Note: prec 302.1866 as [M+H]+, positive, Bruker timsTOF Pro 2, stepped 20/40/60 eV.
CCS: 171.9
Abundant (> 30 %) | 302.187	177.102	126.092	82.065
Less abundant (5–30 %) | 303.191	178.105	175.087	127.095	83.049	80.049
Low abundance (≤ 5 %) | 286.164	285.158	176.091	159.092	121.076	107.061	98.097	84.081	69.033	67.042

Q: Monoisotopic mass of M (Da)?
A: 301.1790
Q: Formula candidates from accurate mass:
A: C17H23N3O2 (+1.0 ppm), C12H26F3N3S (-2.1 ppm), C12H23F4N3O (+5.3 ppm), C10H20FN9O (+6.1 ppm), C11H25F2N3O4 (-6.6 ppm); 15 CHNOPSFCl formulas within 10 ppm
Q: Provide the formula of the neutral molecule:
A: C17H23N3O2
Q: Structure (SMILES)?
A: O=C(CC1CCNCC1)Nc1ccc(N2CCCC2=O)cc1
Q: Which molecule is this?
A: N-[4-(2-oxopyrrolidin-1-yl)phenyl]-2-(piperidin-4-yl)acetamide
